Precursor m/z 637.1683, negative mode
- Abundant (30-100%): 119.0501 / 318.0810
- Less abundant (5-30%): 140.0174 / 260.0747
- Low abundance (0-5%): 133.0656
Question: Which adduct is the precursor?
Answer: [2M-H]-
Question: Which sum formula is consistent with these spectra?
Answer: C16H17NO4S
Question: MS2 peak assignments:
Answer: 318.0810 C16H16NO4S-; 260.0747 C14H14NO2S-; 119.0501 C8H7O-
Question: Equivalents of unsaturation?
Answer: 9
Question: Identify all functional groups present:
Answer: carboxylic acid, amide, benzene ring, thiophene
Question: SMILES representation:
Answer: O(CC(=O)O)c1ccc(C(C)NC(=O)Cc2ccsc2)cc1
Question: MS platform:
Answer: Bruker timsTOF Pro 2
Question: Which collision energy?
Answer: 20/40/60 eV combined
Question: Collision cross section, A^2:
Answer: 254.7
